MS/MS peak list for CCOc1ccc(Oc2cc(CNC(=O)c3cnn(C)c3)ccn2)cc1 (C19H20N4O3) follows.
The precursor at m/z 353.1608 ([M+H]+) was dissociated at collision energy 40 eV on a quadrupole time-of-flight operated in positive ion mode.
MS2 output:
peak | ProductMz | Abundance | annotation
1 | 94.0415 | 39 | C4H4N3+
2 | 109.0399 | 999 | C5H5N2O+
3 | 172.0757 | 46 | C11H10NO+
4 | 199.0626 | 27 | C10H7N4O+
5 | 200.0705 | 77 | C12H10NO2+
6 | 200.1073 | 41 | C13H14NO+
7 | 215.0836 | 85 | 
8 | 216.0960 | 57 | 
9 | 243.1135 | 31 | C14H15N2O2+
10 | 244.1200 | 32 | C14H16N2O2+
11 | 307.1191 | 21 | C17H15N4O2+
12 | 323.1146 | 43 | C17H15N4O3+
13 | 325.1300 | 69 | C17H17N4O3+
14 | 353.1605 | 112 | C19H21N4O3+
Ion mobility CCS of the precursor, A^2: 188.7
